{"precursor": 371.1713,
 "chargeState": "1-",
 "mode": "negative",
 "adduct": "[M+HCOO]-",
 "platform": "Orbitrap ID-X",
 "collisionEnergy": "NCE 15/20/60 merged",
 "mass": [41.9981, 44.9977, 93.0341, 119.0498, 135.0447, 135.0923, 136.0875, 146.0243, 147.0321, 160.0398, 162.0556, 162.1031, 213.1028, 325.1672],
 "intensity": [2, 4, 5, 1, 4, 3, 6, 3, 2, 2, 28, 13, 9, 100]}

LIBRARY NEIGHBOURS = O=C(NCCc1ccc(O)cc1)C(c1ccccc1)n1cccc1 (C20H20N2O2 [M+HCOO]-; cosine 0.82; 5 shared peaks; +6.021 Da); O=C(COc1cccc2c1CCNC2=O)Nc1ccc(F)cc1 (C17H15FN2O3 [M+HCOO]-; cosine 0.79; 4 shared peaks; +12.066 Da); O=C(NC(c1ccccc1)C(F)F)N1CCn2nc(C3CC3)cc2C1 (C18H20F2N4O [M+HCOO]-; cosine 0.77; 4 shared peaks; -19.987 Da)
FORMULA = C18H22N4O2
PRECURSOR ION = C19H23N4O4-
SMILES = CC(C)c1nccc(N2CCN(C(=O)c3cccc(O)c3)CC2)n1
